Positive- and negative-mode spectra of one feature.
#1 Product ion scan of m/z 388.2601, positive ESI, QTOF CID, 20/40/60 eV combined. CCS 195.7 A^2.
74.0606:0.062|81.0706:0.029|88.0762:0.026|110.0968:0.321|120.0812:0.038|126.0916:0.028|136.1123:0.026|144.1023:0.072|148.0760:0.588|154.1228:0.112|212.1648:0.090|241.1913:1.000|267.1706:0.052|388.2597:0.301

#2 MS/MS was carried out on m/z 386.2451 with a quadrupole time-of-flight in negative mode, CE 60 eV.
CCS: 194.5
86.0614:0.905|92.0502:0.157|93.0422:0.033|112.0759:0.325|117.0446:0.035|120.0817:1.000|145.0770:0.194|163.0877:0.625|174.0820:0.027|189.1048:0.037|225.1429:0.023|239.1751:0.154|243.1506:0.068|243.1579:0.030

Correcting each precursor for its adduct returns 387.2528 from 388.2601 as [M+H]+, 387.2524 from 386.2451 as [M-H]-.
1. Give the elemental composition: C22H33N3O3
2. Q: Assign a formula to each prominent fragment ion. from the [M+H]+ precursor, 241.1913 C13H25N2O2+, 212.1648 C12H22NO2+, 154.1228 C9H16NO+, 148.0760 C9H10NO+, 110.0968 C7H12N+
3. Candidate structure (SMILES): CC(C)C(=O)NC1CCOC2(CCN(C(=O)c3cc4c([nH]3)CCCC4)CC2)C1
